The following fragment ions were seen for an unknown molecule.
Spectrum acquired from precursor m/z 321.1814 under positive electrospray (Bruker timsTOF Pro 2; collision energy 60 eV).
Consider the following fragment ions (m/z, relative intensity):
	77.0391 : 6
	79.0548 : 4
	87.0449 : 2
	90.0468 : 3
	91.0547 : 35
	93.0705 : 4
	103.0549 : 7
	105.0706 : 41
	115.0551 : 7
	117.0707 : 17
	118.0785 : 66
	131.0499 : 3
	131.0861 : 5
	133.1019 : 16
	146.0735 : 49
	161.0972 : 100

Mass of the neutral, [M+H]+ basis: 321.1814 - 1.0073 = 320.1741 Da
formula_candidates=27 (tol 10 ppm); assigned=C17H24N2O4; error=+1.6 ppm; rdbe=7
Formulas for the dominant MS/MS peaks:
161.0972 C11H13O+, loss of C6H12N2O3
146.0735 C10H10O+, loss of C7H15N2O3
133.1019 C10H13+, loss of C7H12N2O4
118.0785 C9H10+, loss of C8H15N2O4
117.0707 C9H9+, loss of C8H16N2O4
The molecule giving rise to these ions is CC(=O)OCCNC(=O)CNC(=O)c1ccc(C(C)(C)C)cc1 (C17H24N2O4).
